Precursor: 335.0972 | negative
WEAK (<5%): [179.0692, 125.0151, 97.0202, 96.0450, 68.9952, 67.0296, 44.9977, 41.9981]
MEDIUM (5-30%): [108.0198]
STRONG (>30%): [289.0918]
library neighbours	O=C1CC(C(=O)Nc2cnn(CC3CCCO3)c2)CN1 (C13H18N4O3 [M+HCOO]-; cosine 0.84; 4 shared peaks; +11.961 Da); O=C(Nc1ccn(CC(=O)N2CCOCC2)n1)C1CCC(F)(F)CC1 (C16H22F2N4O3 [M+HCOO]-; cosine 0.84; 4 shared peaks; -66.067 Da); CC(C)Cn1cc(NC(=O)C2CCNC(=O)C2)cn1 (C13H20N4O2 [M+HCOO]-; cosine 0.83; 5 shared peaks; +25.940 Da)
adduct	[M+HCOO]-
neutral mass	290.0991
formula	C11H13F3N4O2
precursor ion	C12H14F3N4O4-
fragments	289.0918 C11H12F3N4O2-, 108.0198 C4H2N3O-, 96.0450 C5H6NO-, 41.9981 CNO-
smiles	O=C1CCCC(C(=O)Nc2cnn(CC(F)(F)F)c2)N1
instrument	Orbitrap ID-X
collision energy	NCE 15/20/60 merged
